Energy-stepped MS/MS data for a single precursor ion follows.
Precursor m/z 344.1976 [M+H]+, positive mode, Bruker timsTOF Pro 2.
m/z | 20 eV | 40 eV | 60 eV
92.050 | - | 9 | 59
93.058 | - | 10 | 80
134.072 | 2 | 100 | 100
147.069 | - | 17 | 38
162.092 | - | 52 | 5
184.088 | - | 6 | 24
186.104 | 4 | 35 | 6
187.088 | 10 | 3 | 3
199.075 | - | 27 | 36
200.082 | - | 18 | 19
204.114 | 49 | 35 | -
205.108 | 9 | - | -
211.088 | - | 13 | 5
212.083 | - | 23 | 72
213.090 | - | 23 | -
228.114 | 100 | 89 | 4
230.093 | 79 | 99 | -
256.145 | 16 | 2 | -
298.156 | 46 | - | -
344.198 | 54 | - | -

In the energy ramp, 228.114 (C13H14N3O+) starts as the base peak and 134.072 (C7H8N3+) ends as it.
FORMULA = C19H25N3O3
SMILES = CCOC1CC(Cc2nc(-c3cccc(NC(=O)C(C)C)c3)no2)C1
